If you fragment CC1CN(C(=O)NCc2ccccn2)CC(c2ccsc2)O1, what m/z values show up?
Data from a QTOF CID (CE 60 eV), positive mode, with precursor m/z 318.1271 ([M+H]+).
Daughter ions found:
65.039:4 85.011:3 92.050:100 97.011:6 99.027:3 111.027:2 135.056:6
